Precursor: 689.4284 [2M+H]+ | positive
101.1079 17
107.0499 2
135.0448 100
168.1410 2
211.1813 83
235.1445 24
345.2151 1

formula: C20H28N2O3
fragments: 235.1445 C13H19N2O2+; 211.1813 C12H23N2O+; 135.0448 C8H7O2+; 101.1079 C5H13N2+
groups: amide; phenol; benzene ring
name: 2-cyclopentyl-1-[4-(4-hydroxy-3-methylbenzoyl)-1,4-diazepan-1-yl]ethan-1-one
smiles: Cc1cc(C(=O)N2CCCN(C(=O)CC3CCCC3)CC2)ccc1O
instrument: Bruker timsTOF Pro 2
collision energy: 60 eV
ccs: 261.0
